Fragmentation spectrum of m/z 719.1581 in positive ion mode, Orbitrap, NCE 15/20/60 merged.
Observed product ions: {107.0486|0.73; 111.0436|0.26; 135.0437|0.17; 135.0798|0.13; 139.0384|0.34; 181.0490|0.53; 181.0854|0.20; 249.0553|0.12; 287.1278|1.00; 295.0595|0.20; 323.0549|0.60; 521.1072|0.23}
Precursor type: [M+H]+
Candidate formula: C36H30O16
Identify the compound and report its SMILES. c1c(CC(OC(=O)C=Cc2ccc(O)c3c2C(C(=O)OC(Cc2ccc(O)c(O)c2)C(=O)O)C(c2ccc(O)c(O)c2)O3)C(=O)O)ccc(O)c1O
What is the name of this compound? Salvianolic acid B
Isolated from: Salvia miltiorrhiza, Salvia yunnanensis and 12 more
